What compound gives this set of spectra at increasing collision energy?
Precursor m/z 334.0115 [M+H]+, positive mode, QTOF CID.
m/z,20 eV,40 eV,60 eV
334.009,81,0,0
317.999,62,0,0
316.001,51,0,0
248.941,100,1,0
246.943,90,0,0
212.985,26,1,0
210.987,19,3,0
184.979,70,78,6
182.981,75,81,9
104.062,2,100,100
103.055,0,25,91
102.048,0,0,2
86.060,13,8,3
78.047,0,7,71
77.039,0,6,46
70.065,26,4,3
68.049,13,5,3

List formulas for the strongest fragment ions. 316.001 C12H15BrNO2S+; 246.943 C8H8BrO2S+; 182.981 C8H8Br+; 104.062 C8H8+; 103.055 C8H7+; 86.060 C4H8NO+; 77.039 C6H5+; 70.065 C4H8N+
Which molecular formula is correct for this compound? C12H16BrNO3S
Please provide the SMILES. Cc1cc(S(=O)(=O)N2CCC(O)C2)c(C)cc1Br
Name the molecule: (3R)-1-(4-bromo-2,5-dimethylbenzenesulfonyl)pyrrolidin-3-ol
